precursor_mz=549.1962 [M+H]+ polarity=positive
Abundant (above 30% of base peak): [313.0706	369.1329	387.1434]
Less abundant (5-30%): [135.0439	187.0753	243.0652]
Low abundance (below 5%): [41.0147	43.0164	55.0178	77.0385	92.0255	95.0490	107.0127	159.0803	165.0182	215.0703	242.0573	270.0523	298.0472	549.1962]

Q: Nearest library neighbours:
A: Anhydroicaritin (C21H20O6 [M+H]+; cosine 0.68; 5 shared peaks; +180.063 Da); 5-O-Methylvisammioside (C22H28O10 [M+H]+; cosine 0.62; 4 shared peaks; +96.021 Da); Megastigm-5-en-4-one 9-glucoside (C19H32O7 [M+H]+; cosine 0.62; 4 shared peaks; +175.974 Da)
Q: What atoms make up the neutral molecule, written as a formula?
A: C27H32O12
Q: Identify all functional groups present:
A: phenol, alcohol, methoxy, glycoside, benzene ring
Q: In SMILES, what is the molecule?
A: COc1ccc(-c2oc3c(CCC(C)(C)O)c(OC4OC(CO)C(O)C(O)C4O)cc(O)c3c(=O)c2O)cc1
Q: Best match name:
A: Maohuoside A
Q: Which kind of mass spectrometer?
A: Orbitrap ID-X, MSn scans merged into one pseudo-MS2
Q: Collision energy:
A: stepped or merged NCE 20/30/40/60
